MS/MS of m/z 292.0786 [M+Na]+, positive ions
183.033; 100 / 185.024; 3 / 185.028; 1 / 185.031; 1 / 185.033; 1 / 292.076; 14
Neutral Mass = 269.0886
Formula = C13H16FNO2S
Fragments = 183.033 C6H10NNaO2S+
Smiles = O=C(CS(=O)Cc1ccccc1F)NCC1CC1
Name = N-(cyclopropylmethyl)-2-[(2-fluorophenyl)methanesulfinyl]acetamide
Instrument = Bruker timsTOF Pro 2
Collision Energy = 20/40/60 eV combined
Ccs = 168.5
